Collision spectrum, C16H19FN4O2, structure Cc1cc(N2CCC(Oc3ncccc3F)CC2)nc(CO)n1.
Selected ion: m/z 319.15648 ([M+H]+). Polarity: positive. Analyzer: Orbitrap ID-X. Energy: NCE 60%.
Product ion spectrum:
tall [>30%]: m/z 82.06499 [C5H8N+], 93.04463 [C5H5N2+], 152.08174 [C7H10N3O+]
medium [5-30%]: m/z 66.03374 [C4H4N+], 80.04936 [C5H6N+], 107.06029 [C6H7N2+], 114.03492 [C5H5FNO+], 206.12893 [C11H16N3O+]
short [<5%]: m/z 42.03385 [C2H4N+], 55.05418 [C4H7+], 122.07118 [C6H8N3+], 124.06310 [C6H8N2O+], 134.07126 [C7H8N3+], 148.08688 [C8H10N3+], 153.08958 [C7H11N3O+], 164.08191 [C8H10N3O+], 176.11839 [C10H14N3+], 178.09758 [C9H12N3O+], 188.11829 [C11H14N3+]
